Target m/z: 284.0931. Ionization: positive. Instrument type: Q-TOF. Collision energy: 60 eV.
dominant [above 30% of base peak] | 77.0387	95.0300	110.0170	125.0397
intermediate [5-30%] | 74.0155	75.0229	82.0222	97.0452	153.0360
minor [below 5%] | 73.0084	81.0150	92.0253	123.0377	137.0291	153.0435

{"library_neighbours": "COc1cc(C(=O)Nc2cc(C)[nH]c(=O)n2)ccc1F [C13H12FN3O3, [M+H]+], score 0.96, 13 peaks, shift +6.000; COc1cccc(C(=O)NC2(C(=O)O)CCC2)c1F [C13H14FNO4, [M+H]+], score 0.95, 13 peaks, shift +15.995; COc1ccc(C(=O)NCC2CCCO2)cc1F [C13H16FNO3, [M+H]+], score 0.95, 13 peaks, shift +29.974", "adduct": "[M+H]+", "formula": "C13H14FNO5", "rdbe": "7", "smiles": "COc1cc(C(=O)NC2CCOC2C(=O)O)ccc1F"}
